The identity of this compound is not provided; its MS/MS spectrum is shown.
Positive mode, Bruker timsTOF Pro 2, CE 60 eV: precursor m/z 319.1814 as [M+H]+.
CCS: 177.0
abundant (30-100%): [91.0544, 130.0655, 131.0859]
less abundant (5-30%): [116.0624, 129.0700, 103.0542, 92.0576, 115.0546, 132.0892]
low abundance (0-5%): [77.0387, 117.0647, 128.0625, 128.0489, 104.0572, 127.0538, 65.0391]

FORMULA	C21H22N2O
SMILES	O=C(CCc1c[nH]c2ccccc12)NC1CCCc2ccccc21
